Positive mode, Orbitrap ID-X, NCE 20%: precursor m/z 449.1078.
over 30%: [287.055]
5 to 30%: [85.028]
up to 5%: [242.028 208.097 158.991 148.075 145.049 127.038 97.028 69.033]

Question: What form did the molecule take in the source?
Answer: [M+H]+
Question: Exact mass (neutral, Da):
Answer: 448.1006
Question: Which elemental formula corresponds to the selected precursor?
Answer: C21H21O11+
Question: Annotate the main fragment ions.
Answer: 287.055 C15H11O6+, 145.049 C6H9O4+, 127.038 C6H7O3+, 97.028 C5H5O2+, 85.028 C4H5O2+
Question: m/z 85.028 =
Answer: C4H5O2+
Question: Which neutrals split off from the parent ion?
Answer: C6H10O5 (an anhydrohexose) to 287.055
Question: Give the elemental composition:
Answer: C21H20O11
Question: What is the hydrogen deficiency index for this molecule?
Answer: 12
Question: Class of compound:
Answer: Flavonoids / Flavonoid glycosides
Question: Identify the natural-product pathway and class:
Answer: Shikimates and Phenylpropanoids; Flavonoids; Flavonols
Question: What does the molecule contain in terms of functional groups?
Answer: phenol; alcohol; glycoside; benzene ring
Question: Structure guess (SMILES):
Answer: O=c1c(OC2OC(CO)C(O)C(O)C2O)c(-c2ccc(O)cc2)oc2cc(O)cc(O)c12
Question: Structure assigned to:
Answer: Astragalin
Question: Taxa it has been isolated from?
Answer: Camellia sinensis, Phaseolus vulgaris and 535 more
